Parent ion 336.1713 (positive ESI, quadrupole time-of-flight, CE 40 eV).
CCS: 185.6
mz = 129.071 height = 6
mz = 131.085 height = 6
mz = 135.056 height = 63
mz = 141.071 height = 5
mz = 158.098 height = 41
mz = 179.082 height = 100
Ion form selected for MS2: [M+H]+
Possible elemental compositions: C20H21N3O2 (+1.9 ppm), C12H22F5N3O2 (+2.4 ppm), C10H19F2N9O2 (+3.1 ppm), C13H26FN5S2 (+7.9 ppm); 36 CHNOPSFCl formulas within 10 ppm
What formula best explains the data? C20H21N3O2
Elemental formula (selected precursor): C20H22N3O2+
Predicted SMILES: Cc1cc(C(=O)N2CCCCC2c2ccccc2)c2c(C)noc2n1
Any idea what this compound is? 1-{3,6-dimethyl-[1,2]oxazolo[5,4-b]pyridine-4-carbonyl}-2-phenylpiperidine
